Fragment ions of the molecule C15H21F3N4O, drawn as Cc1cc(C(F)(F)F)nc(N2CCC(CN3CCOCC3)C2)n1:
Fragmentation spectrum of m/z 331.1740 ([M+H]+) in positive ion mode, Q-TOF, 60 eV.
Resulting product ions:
70.0654 13 C4H8N+
100.0760 88 C5H10NO+
116.0311 13
141.0265 13
143.0421 34
161.0325 72 C6H4F3N2+
170.0528 32 C7H6F2N3+
190.0593 100 C7H7F3N3+
196.0681 16 C9H8F2N3+
202.0584 11 C8H7F3N3+
216.0747 71 C9H9F3N3+
Ion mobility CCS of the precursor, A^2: 167.7
